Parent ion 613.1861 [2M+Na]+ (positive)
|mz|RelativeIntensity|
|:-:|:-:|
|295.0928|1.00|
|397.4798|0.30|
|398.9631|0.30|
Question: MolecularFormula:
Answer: C15H18ClNO3
Question: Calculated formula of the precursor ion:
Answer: C30H36Cl2N2NaO6+
Question: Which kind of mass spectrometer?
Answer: Bruker timsTOF Pro 2
Question: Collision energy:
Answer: 60 eV
Question: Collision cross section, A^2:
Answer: 242.2
